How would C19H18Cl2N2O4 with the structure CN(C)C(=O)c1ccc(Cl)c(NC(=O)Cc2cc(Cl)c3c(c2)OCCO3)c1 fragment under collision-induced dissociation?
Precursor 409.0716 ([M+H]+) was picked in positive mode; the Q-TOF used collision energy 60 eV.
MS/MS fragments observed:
# Mass;Abund
72.046;3
90.035;3
91.055;8
111.001;3
119.051;2
126.011;12
127.032;3
138.996;4
154.007;11
155.027;17
157.006;26
159.032;6
165.011;9
179.986;2
183.022;100
216.022;2
238.088;4
244.016;4
265.075;2
300.043;7
CCS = 199.7
